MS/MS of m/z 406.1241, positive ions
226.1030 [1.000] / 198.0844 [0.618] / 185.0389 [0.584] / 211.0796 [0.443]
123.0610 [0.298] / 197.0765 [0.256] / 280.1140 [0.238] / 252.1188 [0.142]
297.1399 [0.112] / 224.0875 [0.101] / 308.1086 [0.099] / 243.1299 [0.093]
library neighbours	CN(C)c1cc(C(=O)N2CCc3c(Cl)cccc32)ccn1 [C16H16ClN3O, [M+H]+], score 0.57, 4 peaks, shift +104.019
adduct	[M+H]+
neutral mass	405.1159
formula	C19H20FN3O4S
name	N-[2-(4-fluorophenyl)ethyl]-5-oxo-1-(3-sulfamoylphenyl)pyrrolidine-3-carboxamide
smiles	NS(=O)(=O)c1cccc(N2CC(C(=O)NCCc3ccc(F)cc3)CC2=O)c1
instrument	Bruker timsTOF Pro 2
collision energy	40 eV
ccs	190.9
